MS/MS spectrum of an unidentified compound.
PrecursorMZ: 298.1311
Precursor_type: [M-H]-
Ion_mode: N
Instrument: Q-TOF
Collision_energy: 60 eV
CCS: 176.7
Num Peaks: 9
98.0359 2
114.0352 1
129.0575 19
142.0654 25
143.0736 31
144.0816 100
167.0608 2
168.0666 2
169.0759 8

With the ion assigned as [M-H]-, the free molecule has mass 298.1311 + 1.0073 = 299.1384.
Accurate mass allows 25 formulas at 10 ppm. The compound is C15H17N5O2 (+0.5 ppm, 10 rings plus double bonds).
Going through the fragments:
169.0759 C11H9N2-, loss of C4H7N3O2
144.0816 C10H10N-, loss of C5H6N4O2
143.0736 C10H9N-, loss of C5H7N4O2
142.0654 C10H8N-, loss of C5H8N4O2
129.0575 C9H7N-, loss of C6H9N4O2
Suggested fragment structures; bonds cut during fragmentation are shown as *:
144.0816 *c1cc2c(C)c(C)ccc2[nH]1
143.0736 *c1cc2c(C)c(C)ccc2[nH]1
142.0654 *c1cc2c(C)c(C)ccc2[nH]1
This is 4,5-dimethyl-N-[(4-methyl-5-oxo-4,5-dihydro-1H-1,2,4-triazol-3-yl)methyl]-1H-indole-2-carboxamide (C15H17N5O2): Cc1ccc2[nH]c(C(=O)NCc3n[nH]c(=O)n3C)cc2c1C
